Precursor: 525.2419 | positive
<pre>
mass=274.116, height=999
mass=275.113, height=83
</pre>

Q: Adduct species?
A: [2M+Na]+
Q: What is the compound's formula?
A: C12H17N3O3
Q: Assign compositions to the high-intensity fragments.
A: 274.116 C12H17N3NaO3+
Q: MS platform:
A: Bruker timsTOF Pro 2
Q: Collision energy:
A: 20 eV
Q: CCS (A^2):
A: 236.9
